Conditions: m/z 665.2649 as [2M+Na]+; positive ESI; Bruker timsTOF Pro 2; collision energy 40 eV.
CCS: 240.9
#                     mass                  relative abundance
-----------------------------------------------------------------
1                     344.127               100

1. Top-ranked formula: C17H20FNO4
